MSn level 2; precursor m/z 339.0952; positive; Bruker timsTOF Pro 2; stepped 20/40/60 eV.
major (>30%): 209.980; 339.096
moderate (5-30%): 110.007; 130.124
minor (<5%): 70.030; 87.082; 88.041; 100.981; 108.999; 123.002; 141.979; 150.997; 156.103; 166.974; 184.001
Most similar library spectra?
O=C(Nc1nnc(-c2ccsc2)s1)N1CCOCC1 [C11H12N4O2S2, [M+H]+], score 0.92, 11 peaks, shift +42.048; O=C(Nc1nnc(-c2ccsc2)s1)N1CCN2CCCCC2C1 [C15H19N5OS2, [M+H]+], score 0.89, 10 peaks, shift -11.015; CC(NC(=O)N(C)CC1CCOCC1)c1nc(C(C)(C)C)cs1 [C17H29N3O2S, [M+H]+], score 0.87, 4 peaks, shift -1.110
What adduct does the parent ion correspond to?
[M+H]+
Candidate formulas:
C14H18N4O2S2 (+2.4 ppm), C13H23ClN2O2S2 (-3.0 ppm), C7H18F3N6O2PS (-6.6 ppm); 101 CHNOPSFCl formulas within 10 ppm
Deduce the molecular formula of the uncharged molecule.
C14H18N4O2S2
Parent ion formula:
C14H19N4O2S2+
SMILES:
CCC1(C)CN(C(=O)Nc2nnc(-c3ccsc3)s2)CCO1
